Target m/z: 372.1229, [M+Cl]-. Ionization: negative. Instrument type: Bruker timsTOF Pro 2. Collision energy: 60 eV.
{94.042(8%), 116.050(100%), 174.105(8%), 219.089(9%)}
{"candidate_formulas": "C14H24FNO7 (-0.5 ppm), C10H20F5N5O2 (-0.6 ppm), C18H19N5O2 (-1.1 ppm), C8H22F3N7O2S (+8.1 ppm), C10H24ClN9S (-8.6 ppm); 35 CHNOPSFCl formulas within 10 ppm", "formula": "C18H19N5O2", "groups": "amide, pyridine, pyrimidine", "smiles": "O1CCC(NC(=O)c2cc3ccccn3c2)C(Nc2ccncn2)C1"}
